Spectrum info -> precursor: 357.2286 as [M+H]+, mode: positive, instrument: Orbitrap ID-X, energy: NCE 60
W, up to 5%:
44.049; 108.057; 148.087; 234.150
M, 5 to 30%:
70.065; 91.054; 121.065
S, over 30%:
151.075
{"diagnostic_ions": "91.054 = benzyl/tropylium", "formula": "C20H28N4O2", "rdbe": "9", "smiles": "COc1cc(CN2CCCC(N(C)c3ncc(C)cn3)C2)cc(OC)c1"}
